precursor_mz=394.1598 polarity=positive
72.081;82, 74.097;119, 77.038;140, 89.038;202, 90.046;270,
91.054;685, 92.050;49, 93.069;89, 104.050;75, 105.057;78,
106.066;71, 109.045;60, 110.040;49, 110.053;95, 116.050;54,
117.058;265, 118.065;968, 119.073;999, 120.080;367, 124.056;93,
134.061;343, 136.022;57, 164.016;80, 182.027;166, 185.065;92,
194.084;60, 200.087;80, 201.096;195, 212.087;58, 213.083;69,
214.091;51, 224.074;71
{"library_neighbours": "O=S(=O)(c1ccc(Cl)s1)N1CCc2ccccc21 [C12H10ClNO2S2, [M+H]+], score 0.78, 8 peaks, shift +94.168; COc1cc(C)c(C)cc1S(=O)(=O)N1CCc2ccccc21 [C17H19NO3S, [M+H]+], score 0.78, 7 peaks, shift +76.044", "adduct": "[M+H]+", "candidate_formulas": "C19H24FN3O3S (+0.7 ppm), C12H21F2N9O2S (+4.6 ppm), C18H27Cl2F2N3 (-6.3 ppm); 118 CHNOPSFCl formulas within 10 ppm", "formula": "C19H24FN3O3S", "diagnostic_ions": "77.038 = phenyl", "smiles": "c1(NCC(=O)Nc2ccccc2F)ccc(C)c(S(=O)(=O)N(CC)CC)c1", "instrument": "Bruker timsTOF Pro 2", "collision_energy": "60 eV", "ccs": "181.4"}
